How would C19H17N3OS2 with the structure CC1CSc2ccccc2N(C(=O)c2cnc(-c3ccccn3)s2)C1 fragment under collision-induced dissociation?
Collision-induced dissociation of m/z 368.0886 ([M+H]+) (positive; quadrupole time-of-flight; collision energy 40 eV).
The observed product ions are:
- w, ≤ 5 %: 164.0199 / 152.0167
- m, 5–30 %: 368.0891 / 136.0217 / 163.0254
- s, > 30 %: 189.0122 / 161.0172
